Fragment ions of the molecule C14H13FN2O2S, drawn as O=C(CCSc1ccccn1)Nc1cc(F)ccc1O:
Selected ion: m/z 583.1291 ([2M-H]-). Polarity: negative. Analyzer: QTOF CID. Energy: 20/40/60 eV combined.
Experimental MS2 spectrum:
Mass  RelativeIntensity  label
110.0070  495  C5H4NS-
126.0347  66
136.0206  33  C7H3FNO-
152.0151  26  C7H3FNO2-
162.0365  30  C9H5FNO-
180.0462  999  C9H7FNO2-
